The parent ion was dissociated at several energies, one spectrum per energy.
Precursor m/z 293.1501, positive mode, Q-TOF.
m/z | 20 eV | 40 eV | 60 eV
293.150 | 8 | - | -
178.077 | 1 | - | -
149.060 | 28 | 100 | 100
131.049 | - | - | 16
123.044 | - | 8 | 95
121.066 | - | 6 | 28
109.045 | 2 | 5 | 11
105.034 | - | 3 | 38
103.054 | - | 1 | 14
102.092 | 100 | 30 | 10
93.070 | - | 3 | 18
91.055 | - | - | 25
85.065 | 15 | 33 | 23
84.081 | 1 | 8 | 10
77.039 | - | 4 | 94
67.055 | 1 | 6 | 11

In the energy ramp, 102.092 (C5H12NO+) starts as the base peak and 149.060 (C9H9O2+) ends as it.
{"adduct": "[M+H]+", "fragments": "149.060 C9H9O2+, 131.049 C9H7O+, 123.044 C7H7O2+, 121.066 C8H9O+, 105.034 C7H5O+, 103.054 C8H7+, 102.092 C5H12NO+, 93.070 C7H9+", "formula": "C15H20N2O4", "smiles": "O=C(NCc1ccc2c(c1)OCCO2)NCC1CCCO1"}
